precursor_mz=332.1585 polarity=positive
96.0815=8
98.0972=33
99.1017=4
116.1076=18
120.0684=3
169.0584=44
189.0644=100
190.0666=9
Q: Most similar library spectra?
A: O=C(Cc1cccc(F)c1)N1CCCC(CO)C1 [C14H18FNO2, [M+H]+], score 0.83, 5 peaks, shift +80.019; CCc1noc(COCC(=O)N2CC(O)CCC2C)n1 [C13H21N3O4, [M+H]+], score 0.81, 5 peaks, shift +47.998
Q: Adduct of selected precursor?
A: [M+H]+
Q: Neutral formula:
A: C15H20F3N3O2
Q: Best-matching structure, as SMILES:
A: OC1CCCN(C(=O)C2CCc3[nH]nc(C(F)(F)F)c3C2)CC1
Q: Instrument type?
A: Bruker timsTOF Pro 2
Q: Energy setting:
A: 40 eV
Q: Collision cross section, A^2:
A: 171.5
